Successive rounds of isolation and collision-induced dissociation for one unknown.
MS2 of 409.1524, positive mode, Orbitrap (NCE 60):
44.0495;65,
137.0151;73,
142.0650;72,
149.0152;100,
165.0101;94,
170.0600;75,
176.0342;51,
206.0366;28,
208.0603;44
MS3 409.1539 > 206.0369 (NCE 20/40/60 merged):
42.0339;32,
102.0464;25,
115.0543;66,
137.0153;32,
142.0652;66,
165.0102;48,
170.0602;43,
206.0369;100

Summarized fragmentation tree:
C20H26ClN2O5+ -(C9H17NO4)-> C11H9ClNO+
Question: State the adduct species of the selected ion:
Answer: [M+H]+
Question: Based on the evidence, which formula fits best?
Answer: C20H25ClN2O5
Question: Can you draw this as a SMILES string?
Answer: CCOC(=O)C1=C(COCCN)NC(C)=C(C(=O)OC)C1c1ccccc1Cl
Question: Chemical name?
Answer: Levamlodipine
